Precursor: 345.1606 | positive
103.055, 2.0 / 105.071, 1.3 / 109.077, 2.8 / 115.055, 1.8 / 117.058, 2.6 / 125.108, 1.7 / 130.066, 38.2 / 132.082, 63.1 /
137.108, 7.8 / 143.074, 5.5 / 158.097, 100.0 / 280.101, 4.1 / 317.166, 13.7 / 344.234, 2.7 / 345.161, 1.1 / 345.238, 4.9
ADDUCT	[M+H-NH3]+
CANDIDATE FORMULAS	C22H23N3O2 (+2.3 ppm), C12H29F2N5OS2 (+4.7 ppm), C14H30F2NO5P (-8.6 ppm); 57 CHNOPSFCl formulas within 10 ppm
FORMULA	C22H23N3O2
PRECURSOR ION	C22H21N2O2+
FRAGMENTS	317.166 C21H21N2O+, 158.097 C11H12N+, 143.074 C10H9N+, 132.082 C9H10N+, 130.066 C9H8N+
NAME	(3S)-2-[2-(1-ethyl-1H-indol-3-yl)acetyl]-1,2,3,4-tetrahydroisoquinoline-3-carboxamide
SMILES	CCn1cc(CC(=O)N2Cc3ccccc3CC2C(N)=O)c2ccccc21
INSTRUMENT	Bruker timsTOF Pro 2
COLLISION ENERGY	stepped 20/40/60 eV
CCS	189.1
